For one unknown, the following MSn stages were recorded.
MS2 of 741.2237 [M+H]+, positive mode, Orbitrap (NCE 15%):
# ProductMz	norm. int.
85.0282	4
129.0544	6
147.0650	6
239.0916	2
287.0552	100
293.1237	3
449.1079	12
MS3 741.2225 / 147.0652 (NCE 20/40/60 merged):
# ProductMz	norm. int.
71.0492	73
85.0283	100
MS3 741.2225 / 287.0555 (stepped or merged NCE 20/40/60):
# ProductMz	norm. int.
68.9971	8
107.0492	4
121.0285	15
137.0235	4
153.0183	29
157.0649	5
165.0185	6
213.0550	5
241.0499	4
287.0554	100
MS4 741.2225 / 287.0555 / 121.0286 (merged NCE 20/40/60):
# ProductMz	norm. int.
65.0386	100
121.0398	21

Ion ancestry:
C33H41O19+, minus C27H30O15 gives C6H11O4+
C33H41O19+, minus C18H30O13 gives C15H11O6+, minus C8H6O4 gives C7H5O2+
FORMULA	C33H40O19
NP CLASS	Shikimates and Phenylpropanoids > Flavonoids
SMILES	CC1OC(OCC2OC(Oc3c(-c4ccc(O)cc4)oc4cc(O)cc(O)c4c3=O)C(OC3OC(C)C(O)C(O)C3O)C(O)C2O)C(O)C(O)C1O
NAME	Clitorin
REPORTED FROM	Lysimachia nummularia, Lysimachia fortunei and others
